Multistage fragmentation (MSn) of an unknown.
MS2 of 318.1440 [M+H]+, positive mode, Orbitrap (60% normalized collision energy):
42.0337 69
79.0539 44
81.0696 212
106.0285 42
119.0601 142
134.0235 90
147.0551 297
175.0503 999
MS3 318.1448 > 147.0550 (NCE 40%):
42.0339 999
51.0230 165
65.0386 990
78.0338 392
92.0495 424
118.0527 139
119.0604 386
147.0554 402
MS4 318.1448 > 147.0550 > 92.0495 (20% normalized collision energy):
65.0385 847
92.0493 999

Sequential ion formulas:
C16H20N3O4+ -(C8H13NO3)-> C8H7N2O+ -(C2HNO)-> C6H6N+
Question: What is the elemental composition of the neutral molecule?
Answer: C16H19N3O4
Question: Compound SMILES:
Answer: n1(C)cc(C(=O)NC2CCC(C(=O)O)CC2)c(-c2ccco2)n1
